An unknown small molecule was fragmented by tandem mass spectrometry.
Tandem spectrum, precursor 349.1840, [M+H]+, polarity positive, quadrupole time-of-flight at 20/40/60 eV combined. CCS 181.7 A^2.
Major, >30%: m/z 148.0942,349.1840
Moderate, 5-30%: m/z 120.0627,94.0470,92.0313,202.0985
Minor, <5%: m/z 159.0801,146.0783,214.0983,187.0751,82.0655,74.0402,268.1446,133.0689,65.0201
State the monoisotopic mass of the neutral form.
348.1762
Ion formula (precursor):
C18H23F2N4O+
What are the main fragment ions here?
148.0942 C7H12F2N+; 120.0627 C5H8F2N+; 94.0470 C3H6F2N+
m/z 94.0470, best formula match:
C3H6F2N+
Identify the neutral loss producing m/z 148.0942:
C11H11N3O
What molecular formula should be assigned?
C18H22F2N4O
DBE:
9
Detected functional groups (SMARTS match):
methoxy; tertiary amine; aniline nitrogen; benzene ring; piperidine; pyrimidine
Propose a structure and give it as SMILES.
COc1ccc(-c2ccnc(NC3CCN(CC(F)F)CC3)n2)cc1
